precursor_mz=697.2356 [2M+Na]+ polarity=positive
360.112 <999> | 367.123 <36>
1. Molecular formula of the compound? C19H16FN3O2
2. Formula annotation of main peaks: 360.112 C19H16FN3NaO2+
3. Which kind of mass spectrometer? Bruker timsTOF Pro 2
4. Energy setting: 60 eV
5. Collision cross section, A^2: 248.6
